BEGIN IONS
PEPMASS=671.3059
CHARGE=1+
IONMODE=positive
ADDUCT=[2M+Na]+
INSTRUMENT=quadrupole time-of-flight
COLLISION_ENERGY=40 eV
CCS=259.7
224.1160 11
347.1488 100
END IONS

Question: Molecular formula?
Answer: C18H20N4O2
Question: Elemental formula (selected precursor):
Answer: C36H40N8NaO4+
Question: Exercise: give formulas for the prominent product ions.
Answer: 347.1488 C18H20N4NaO2+, 224.1160 C12H15N3Na+
Question: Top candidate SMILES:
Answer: c1(CC(=O)Nc2nc3ccccc3n2C2CCCC2)cc(C)on1
